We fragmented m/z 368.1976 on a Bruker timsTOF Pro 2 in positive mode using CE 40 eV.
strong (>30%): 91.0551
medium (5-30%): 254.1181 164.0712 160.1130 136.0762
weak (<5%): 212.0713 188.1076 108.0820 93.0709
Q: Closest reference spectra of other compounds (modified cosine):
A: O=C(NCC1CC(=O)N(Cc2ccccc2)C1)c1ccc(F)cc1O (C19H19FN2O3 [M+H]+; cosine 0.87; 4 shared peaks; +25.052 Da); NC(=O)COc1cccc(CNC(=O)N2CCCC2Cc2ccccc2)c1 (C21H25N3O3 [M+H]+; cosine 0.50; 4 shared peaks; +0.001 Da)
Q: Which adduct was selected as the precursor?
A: [M+H]+
Q: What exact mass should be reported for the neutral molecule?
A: 367.1896
Q: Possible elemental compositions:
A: C18H26FN3O4 (-1.1 ppm), C21H25N3O3 (+2.0 ppm), C20H30ClNO3 (-3.0 ppm), C9H25F4N9S (+3.7 ppm); 49 CHNOPSFCl formulas within 10 ppm
Q: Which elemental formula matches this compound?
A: C21H25N3O3
Q: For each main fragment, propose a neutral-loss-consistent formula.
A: 164.0712 C9H10NO2+; 160.1130 C11H14N+; 91.0551 C7H7+
Q: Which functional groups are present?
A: amide; lactam; benzene ring; pyridine
Q: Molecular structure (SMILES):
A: CC(C)c1cc(C(=O)NC2CCCN(Cc3ccccc3)C2=O)cc(O)n1
